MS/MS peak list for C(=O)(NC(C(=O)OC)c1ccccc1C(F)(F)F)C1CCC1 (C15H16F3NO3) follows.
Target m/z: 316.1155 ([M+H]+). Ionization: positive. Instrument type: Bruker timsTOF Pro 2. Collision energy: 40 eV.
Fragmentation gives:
ProductMz|Abund|annotation
154.0469|100|
174.0531|95|C8H7F3N+
189.0528|91|C9H8F3O+
134.0407|30|
217.0479|23|C10H8F3O2+
155.0308|21|
159.0421|6|C8H6F3+
194.0615|5|C10H9FNO2+
147.0448|4|
CCS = 162.6
